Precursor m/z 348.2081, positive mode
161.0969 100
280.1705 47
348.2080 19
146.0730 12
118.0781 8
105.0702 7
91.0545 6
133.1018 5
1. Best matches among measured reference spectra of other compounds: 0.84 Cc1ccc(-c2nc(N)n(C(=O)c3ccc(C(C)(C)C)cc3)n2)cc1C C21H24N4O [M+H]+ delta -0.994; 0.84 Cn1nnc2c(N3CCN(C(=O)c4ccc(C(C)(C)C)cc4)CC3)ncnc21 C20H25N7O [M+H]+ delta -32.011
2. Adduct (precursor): [M+H]+
3. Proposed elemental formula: C22H25N3O
4. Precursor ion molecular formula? C22H26N3O+
5. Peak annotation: 280.1705 C19H22NO+, 161.0969 C11H13O+, 118.0781 C9H10+, 105.0702 C8H9+, 91.0545 C7H7+
6. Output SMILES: CC(C)(C)c1ccc(C(=O)NCc2ccc(Cn3ccnc3)cc2)cc1
7. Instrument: Bruker timsTOF Pro 2
8. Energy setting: 20/40/60 eV combined
9. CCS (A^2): 198.5
